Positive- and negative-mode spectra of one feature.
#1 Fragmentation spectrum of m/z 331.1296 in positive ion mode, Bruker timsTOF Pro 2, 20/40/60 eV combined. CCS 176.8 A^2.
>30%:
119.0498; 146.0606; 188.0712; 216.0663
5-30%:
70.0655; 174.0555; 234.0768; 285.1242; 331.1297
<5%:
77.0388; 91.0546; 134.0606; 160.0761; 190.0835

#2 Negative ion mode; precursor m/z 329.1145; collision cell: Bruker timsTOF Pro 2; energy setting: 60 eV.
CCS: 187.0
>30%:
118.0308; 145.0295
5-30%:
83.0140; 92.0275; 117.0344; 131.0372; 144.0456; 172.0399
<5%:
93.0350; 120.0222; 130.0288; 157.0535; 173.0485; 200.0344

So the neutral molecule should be 330.1223 from 331.1296 as [M+H]+, 330.1218 from 329.1145 as [M-H]-.
Formula	C17H18N2O5
Fragments	from the [M-H]- precursor, 172.0399 C10H6NO2-; 144.0456 C9H6NO-; 93.0350 C6H5O-; 92.0275 C6H4O-; 83.0140 C4H3O2-
Name	1-[2-(4-methoxyphenyl)-5-methyl-1,3-oxazole-4-carbonyl]pyrrolidine-2-carboxylic acid
Smiles	COc1ccc(-c2nc(C(=O)N3CCCC3C(=O)O)c(C)o2)cc1
